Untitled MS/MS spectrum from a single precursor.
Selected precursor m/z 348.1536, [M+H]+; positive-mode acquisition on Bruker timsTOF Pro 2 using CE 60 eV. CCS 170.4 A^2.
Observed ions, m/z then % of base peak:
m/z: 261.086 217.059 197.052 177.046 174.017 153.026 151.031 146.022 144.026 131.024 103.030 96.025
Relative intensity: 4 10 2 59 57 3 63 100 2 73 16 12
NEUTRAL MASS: 347.1457
PRECURSOR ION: C15H21F3N3O3+
FRAGMENTS: 261.086 C11H12F3N2O2+, 217.059 C9H8F3N2O+, 174.017 C7H3F3NO+, 146.022 C6H3F3N+
NEUTRAL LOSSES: C4H9NO (morpholine) to 261.086
FORMULA: C15H20F3N3O3
RDBE: 6
GROUPS: amide; alcohol; tertiary amine; pyridine; morpholine; trifluoromethyl
SMILES: O=C(c1cccnc1C(F)(F)F)N(CCO)CCN1CCOCC1
